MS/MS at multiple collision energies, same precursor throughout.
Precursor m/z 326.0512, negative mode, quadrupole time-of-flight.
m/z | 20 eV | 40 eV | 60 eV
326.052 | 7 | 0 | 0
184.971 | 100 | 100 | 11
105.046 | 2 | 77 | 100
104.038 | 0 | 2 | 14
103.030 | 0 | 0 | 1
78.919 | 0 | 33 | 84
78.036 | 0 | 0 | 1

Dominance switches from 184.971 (C6H6BrN2-) to 105.046 (C6H5N2-) across the collision energy range.
Adduct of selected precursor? [M-H]-. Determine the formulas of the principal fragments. 184.971 C6H6BrN2-, 105.046 C6H5N2-, 104.038 C6H4N2-, 78.919 Br-. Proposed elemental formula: C13H18BrN3O2. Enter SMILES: COCC1(NC(=O)Nc2ccnc(C)c2Br)CCC1.
